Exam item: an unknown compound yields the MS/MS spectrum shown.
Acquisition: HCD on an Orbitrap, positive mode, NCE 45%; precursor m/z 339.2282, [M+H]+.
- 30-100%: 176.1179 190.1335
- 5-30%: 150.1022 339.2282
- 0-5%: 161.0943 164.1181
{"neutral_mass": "338.2219", "fragments": "190.1335 C11H16N3+; 176.1179 C10H14N3+; 164.1181 C9H14N3+; 150.1022 C8H12N3+", "formula": "C19H26N6", "smiles": "Cc1cc(C)nc(N2CCN(c3nc(C4CC4)nc(C)c3C)CC2)n1"}
